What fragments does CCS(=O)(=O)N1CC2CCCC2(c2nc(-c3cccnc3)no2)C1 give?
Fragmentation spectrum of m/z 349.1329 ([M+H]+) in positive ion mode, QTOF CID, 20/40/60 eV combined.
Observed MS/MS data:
mz,intensity
81.0697,3
105.0451,6
108.0806,3
110.0966,16
121.0400,35
138.1281,2
161.0592,3
174.0664,3
202.0900,10
214.0980,100
228.1136,4
255.1241,4
349.1332,95
